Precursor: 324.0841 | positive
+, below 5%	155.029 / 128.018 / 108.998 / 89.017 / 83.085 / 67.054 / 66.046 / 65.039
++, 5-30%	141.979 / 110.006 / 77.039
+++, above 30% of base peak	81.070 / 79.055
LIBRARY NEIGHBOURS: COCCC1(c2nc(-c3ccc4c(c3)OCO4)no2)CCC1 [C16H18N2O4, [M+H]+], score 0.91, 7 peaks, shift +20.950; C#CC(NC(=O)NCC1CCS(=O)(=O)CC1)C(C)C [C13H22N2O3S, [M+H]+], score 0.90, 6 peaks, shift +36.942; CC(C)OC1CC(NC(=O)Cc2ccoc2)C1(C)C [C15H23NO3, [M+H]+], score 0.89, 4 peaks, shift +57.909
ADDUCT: [M+H]+
NEUTRAL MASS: 323.0762
FORMULA: C14H17N3O2S2
FRAGMENTS: 81.070 C6H9+, 79.055 C6H7+, 77.039 C6H5+, 65.039 C5H5+
SMILES: COCCC1(C(=O)Nc2nc(-c3ccsc3)ns2)CCC1
INSTRUMENT: Bruker timsTOF Pro 2
COLLISION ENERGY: 60 eV
CCS: 173.0
